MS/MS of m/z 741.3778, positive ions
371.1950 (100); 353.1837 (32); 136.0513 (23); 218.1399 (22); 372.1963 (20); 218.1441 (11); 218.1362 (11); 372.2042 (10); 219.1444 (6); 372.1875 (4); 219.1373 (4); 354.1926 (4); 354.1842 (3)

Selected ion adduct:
[2M+H]+
Q: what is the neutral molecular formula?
C17H22N8O2
What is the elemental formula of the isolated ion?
C34H45N16O4+
Assigned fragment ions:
371.1950 C17H23N8O2+, 353.1837 C17H21N8O+, 218.1399 C11H16N5+, 136.0513 C6H6N3O+
SMILES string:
CNc1cnc(C(=O)NC2CCCC2NC(=O)c2cnc(NC)cn2)cn1
Instrument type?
Bruker timsTOF Pro 2
Energy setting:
stepped 20/40/60 eV
